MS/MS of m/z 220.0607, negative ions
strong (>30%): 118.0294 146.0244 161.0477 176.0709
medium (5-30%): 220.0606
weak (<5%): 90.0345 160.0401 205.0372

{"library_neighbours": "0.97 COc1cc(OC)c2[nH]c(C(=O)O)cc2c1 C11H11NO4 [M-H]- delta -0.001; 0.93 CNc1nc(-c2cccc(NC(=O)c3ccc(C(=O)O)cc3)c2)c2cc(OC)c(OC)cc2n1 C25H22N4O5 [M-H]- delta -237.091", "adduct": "[M-H]-", "candidate_formulas": "C6H11F4NO3 (+2.1 ppm), C12H12FNS (+2.4 ppm), C11H11NO4 (-3.8 ppm); 5 CHNOPSFCl formulas within 5 ppm", "formula": "C11H11NO4", "class": "Organoheterocyclic compounds > Indoles and derivatives", "smiles": "COc1cc2cc(C(=O)O)[nH]c2cc1OC", "name": "5,6-dimethoxy-1H-indole-2-carboxylic acid", "instrument": "Orbitrap ID-X", "collision_energy": "stepped or merged NCE 20/30/60"}
